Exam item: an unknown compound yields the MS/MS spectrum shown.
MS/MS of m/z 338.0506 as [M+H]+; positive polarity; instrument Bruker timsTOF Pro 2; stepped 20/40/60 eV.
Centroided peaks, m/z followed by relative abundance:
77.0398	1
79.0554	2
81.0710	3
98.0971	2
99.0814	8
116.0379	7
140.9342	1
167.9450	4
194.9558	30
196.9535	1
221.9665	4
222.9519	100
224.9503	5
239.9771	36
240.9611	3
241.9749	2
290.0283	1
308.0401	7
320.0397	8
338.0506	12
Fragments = 239.9771 C8H7BrN3O+; 222.9519 C8H4BrN2O+; 194.9558 C7H4BrN2+
Formula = C14H16BrN3O2
Smiles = O=C(NCC1(CCO)CC1)c1cc(Br)cc2[nH]cnc12
Name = 6-bromo-N-{[1-(2-hydroxyethyl)cyclopropyl]methyl}-1H-1,3-benzodiazole-4-carboxamide
